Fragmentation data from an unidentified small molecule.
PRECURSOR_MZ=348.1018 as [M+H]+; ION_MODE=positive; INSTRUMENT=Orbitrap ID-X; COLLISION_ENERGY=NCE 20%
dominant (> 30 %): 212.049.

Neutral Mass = 347.0940
Precursor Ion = C16H18N3O4S+
Fragments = 212.049 C8H10N3O2S+
Formula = C16H17N3O4S
Rdbe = 10
Groups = amide, methoxy, benzene ring, thiazole
Smiles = COc1ccc2c(c1)OCCN(C(=O)c1csc(NC(C)=O)n1)C2
Name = N-[4-(8-methoxy-2,3,4,5-tetrahydro-1,4-benzoxazepine-4-carbonyl)-1,3-thiazol-2-yl]acetamide
